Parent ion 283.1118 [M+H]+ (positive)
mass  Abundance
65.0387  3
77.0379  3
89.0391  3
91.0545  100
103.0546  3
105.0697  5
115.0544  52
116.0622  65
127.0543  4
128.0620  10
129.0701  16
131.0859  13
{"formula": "C13H18N2O3S", "fragments": "131.0859 C10H11+; 129.0701 C10H9+; 128.0620 C10H8+; 127.0543 C10H7+; 116.0622 C9H8+; 115.0544 C9H7+; 105.0697 C8H9+; 91.0545 C7H7+", "diagnostic_ions": "77.0379 = phenyl", "smiles": "Cc1cccc(C2(C(=O)NCCS(N)(=O)=O)CC2)c1", "instrument": "Bruker timsTOF Pro 2", "collision_energy": "60 eV", "ccs": "164.3"}
